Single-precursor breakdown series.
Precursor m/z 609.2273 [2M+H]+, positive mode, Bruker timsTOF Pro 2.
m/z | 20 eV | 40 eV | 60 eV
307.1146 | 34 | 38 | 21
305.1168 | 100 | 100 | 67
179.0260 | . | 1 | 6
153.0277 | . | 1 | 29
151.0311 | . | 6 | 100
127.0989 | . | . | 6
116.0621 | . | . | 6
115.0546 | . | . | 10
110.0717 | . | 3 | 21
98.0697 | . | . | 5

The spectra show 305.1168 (C15H18ClN4O+) as the strongest signal at low energy, with 151.0311 (C9H8Cl+) taking its place at high energy.
Fragments	305.1168 C15H18ClN4O+; 151.0311 C9H8Cl+; 115.0546 C9H7+; 110.0717 C5H8N3+
Formula	C15H17ClN4O
Smiles	Cc1nnc(CNC(=O)C2(c3ccc(Cl)cc3)CC2)n1C
